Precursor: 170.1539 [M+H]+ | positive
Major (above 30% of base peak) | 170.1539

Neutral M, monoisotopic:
169.1467
Possible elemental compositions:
C10H19NO (-0.2 ppm)
Determine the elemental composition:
C10H19NO
Which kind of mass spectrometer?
Orbitrap ID-X
Energy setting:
NCE 20%
